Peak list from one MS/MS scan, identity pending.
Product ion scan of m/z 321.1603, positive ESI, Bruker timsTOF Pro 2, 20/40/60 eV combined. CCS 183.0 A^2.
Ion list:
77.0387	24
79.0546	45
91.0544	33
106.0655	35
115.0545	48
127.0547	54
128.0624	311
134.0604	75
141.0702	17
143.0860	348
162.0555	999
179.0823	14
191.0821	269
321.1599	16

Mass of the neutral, [M+H]+ basis: 321.1603 - 1.0073 = 320.1530 Da
For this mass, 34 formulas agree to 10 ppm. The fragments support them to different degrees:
C20H20N2O2 +1.7 ppm, 100%
C17H21FN2O3 -1.9 ppm, 100%
C8H23F2N6O3P -2.2 ppm, 77%
C17H24N2O2S -8.8 ppm, 100%
Candidate C20H20N2O2 preferred (+1.7 ppm, RDBE 12); candidates such as C17H21FN2O3 achieve the same coverage only with more heteroatom kinds.
Product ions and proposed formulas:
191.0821 C10H11N2O2+, loss of C10H10
162.0555 C9H8NO2+, loss of C11H13N
143.0860 C11H11+, loss of C9H10N2O2
134.0604 C8H8NO+, loss of C12H13NO
128.0624 C10H8+, loss of C10H13N2O2
127.0547 C10H7+, loss of C10H14N2O2
115.0545 C9H7+, loss of C11H14N2O2
Structural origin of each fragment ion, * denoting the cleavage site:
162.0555 *C(=O)c1cc2c([nH]c1=O)CCC2
143.0860 *CC=C(CC*)c1ccccc1
134.0604 *c1cc2c([nH]c1=O)CCC2
It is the C20H20N2O2 compound drawn as O=C(c1cc2c([nH]c1=O)CCC2)N1CC=C(c2ccccc2)CC1.
